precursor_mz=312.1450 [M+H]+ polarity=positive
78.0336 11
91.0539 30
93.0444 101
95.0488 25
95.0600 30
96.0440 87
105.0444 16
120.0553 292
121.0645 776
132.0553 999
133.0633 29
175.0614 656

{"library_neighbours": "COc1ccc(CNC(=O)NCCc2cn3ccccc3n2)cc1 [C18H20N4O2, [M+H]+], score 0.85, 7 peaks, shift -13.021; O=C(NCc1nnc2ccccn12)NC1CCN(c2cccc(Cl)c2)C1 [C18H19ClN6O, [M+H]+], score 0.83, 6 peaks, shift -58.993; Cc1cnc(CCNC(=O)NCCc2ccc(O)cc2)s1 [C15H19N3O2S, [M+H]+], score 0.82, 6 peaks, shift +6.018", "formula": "C16H17N5O2", "fragments": "175.0614 C8H7N4O+, 132.0553 C7H6N3+, 121.0645 C8H9O+", "diagnostic_ions": "121.0645 = methoxybenzyl, 91.0539 = benzyl/tropylium", "smiles": "COc1ccc(CNC(=O)NCc2nnc3ccccn23)cc1", "name": "1-(4-methoxybenzyl)-3-([1,2,4]triazolo[4,3-a]pyridin-3-ylmethyl)urea", "instrument": "Orbitrap ID-X", "collision_energy": "NCE 60%"}
